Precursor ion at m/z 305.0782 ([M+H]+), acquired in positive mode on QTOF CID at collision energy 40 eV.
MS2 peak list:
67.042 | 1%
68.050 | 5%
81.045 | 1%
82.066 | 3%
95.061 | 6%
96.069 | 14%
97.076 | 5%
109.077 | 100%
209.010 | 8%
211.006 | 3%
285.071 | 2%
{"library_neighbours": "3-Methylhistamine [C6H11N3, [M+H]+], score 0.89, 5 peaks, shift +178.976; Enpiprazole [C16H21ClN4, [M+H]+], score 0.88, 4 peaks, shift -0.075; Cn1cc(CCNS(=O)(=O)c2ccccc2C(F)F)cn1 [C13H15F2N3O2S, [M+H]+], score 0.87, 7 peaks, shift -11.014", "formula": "C12H12ClF3N4", "name": "3-chloro-N-[2-(1-methyl-1H-imidazol-5-yl)ethyl]-5-(trifluoromethyl)pyridin-2-amine", "smiles": "Cn1cncc1CCNc1ncc(C(F)(F)F)cc1Cl"}
